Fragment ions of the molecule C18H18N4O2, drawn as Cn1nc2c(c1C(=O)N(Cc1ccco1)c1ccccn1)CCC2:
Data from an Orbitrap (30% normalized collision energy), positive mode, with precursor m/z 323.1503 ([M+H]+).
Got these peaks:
81.033 ... 100 <C5H5O+> / 121.039 ... 15 <C6H5N2O+> / 121.076 ... 3 <C7H9N2+> / 123.091 ... 8 <C7H11N2+> / 149.071 ... 5 <C8H9N2O+> / 201.066 ... 4 <C11H9N2O2+>
203.118 ... 9 / 241.109 ... 3 <C13H13N4O+> / 243.124 ... 3 <C13H15N4O+> / 323.151 ... 6 <C18H19N4O2+>
